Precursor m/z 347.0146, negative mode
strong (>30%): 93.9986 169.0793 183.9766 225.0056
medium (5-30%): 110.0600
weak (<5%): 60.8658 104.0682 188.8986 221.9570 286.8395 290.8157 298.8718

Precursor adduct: [M-H]-. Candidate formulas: C12H14Cl2N4O2S (+1.2 ppm), C10H18ClO7PS (+5.6 ppm), C15H12ClF3O2S (+5.8 ppm); 137 CHNOPSFCl formulas within 10 ppm. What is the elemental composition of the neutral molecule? C12H14Cl2N4O2S. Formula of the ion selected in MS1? C12H13Cl2N4O2S-. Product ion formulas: 93.9986 CH4NO2S-. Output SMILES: c1(Cl)cc(Cl)cc(-n2cc(C(C)(C)NS(C)(=O)=O)nn2)c1. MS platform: Bruker timsTOF Pro 2. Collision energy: 40 eV. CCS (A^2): 195.1.
